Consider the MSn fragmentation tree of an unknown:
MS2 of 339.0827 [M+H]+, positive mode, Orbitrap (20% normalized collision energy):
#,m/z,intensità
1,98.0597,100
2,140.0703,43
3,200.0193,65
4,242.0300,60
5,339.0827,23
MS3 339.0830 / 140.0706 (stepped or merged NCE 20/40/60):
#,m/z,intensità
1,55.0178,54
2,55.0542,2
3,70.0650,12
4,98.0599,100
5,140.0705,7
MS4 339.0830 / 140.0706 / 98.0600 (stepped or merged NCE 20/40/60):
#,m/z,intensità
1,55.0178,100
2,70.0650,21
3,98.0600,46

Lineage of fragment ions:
C12H15ClF3N4O2+, minus C5H5ClF3N3 gives C7H10NO2+, minus C2H2O gives C5H8NO+
From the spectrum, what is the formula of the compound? C12H14ClF3N4O2
Suggested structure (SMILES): FC(F)(F)Cn1cc(Cl)c(NC(=O)CC2CCCC(=O)N2)n1
